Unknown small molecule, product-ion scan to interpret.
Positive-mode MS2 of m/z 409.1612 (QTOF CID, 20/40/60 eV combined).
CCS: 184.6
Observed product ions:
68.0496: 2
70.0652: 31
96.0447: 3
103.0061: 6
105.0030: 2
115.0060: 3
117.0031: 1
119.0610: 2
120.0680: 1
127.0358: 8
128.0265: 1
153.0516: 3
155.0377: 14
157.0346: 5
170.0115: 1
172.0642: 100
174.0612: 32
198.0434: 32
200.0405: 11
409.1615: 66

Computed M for [M+H]+: 409.1612 - 1.0073 = 408.1539
Accurate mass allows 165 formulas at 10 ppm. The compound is C20H23ClF2N4O (+2.6 ppm, 10 rings plus double bonds).
Sub-formulas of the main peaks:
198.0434 C8H9ClN3O+, loss of C12H15F2N
127.0358 C7H5F2+, loss of C13H19ClN4O
115.0060 C4H4ClN2+, loss of C16H20F2N2O
103.0061 C3H4ClN2+, loss of C17H20F2N2O
70.0652 C4H8N+, loss of C16H16ClF2N3O; pyrrolinium (proline/pyrrolidine immonium)
The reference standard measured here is 3-(4-chloro-1H-pyrazol-1-yl)-N-{[1-(2,3-difluorophenyl)cyclopentyl]methyl}pyrrolidine-1-carboxamide, C20H23ClF2N4O, O=C(NCC1(c2cccc(F)c2F)CCCC1)N1CCC(n2cc(Cl)cn2)C1.
